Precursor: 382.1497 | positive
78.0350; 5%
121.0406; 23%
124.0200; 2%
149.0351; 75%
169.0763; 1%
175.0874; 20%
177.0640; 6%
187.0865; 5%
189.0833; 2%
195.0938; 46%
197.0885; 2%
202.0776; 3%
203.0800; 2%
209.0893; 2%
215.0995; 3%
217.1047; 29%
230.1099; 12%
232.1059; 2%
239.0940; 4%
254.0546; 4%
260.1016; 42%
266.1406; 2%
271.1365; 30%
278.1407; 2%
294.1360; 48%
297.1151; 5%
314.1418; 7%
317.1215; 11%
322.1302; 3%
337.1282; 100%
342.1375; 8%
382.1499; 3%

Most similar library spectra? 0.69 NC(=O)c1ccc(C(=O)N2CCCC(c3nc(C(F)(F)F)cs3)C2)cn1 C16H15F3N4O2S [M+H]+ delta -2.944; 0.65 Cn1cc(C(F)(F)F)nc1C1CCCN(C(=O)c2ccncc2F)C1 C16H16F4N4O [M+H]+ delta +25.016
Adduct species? [M+H]+
Monoisotopic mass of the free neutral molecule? 381.1413
Candidate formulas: C13H26F3NO6S (-2.3 ppm), C17H18F3N5O2 (+3.1 ppm), C13H23F4NO7 (+3.6 ppm); 100 CHNOPSFCl formulas within 10 ppm
Formula: C17H18F3N5O2
What's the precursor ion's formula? C17H19F3N5O2+
Best-matching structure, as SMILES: Cn1cc(C(F)(F)F)nc1C1CCCN(C(=O)c2ccc(C(N)=O)nc2)C1
Instrument: Bruker timsTOF Pro 2
Collision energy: 40 eV
CCS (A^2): 187.2
